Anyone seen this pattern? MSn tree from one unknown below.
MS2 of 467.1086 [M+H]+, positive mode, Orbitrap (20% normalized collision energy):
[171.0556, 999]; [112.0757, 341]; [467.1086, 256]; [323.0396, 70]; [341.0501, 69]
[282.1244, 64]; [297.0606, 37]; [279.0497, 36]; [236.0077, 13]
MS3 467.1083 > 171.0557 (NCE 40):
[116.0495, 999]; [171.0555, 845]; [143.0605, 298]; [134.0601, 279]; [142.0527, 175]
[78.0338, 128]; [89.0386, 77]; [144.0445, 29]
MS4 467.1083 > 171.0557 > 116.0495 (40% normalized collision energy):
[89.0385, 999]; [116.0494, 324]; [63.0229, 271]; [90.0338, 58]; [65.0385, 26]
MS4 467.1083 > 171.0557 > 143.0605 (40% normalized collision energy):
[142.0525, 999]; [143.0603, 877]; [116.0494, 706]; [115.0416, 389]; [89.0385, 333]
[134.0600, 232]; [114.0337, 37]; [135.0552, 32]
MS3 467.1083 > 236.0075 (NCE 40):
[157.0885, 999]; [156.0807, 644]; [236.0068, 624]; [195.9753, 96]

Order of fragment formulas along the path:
C23H24BrN4O2+ -(C13H17BrN2O)-> C10H7N2O+ -(C2HNO)-> C8H6N+
C23H24BrN4O2+ -(C13H17BrN2O)-> C10H7N2O+ -(CO)-> C9H7N2+
C23H24BrN4O2+ -(C12H13N3O2)-> C11H11BrN+
Candidate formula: C23H23BrN4O2
Which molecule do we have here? N-(4-BROMO-2-METHYLPHENYL)-1-[1-(PYRIDIN-3-YL)-1H-PYRROLE-2-CARBONYL]PIPERIDINE-4-CARBOXAMIDE
Canonical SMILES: Cc1cc(Br)ccc1NC(=O)C1CCN(C(=O)c2cccn2-c2cccnc2)CC1
